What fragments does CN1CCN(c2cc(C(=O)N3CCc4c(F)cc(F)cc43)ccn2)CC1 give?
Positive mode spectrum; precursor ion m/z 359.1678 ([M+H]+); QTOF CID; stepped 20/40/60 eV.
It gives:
119.061,3%
120.069,56%
146.085,7%
149.072,3% "C8H9N2O+"
302.110,100% "C16H14F2N3O+"
328.127,5% "C18H16F2N3O+"
359.168,79% "C19H21F2N4O+"
CCS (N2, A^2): 188.4
